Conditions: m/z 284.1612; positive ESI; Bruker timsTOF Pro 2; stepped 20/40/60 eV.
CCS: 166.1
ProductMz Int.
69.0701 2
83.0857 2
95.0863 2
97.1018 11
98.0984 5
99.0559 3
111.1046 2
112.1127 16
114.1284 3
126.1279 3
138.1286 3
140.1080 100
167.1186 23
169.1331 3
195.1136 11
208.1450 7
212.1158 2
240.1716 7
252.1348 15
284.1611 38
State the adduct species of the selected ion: [M+H]+
Which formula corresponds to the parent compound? C13H21N3O4
Putative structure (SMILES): COCc1nn(CC(=O)N2CC(C)CC(C)C2)c(=O)o1
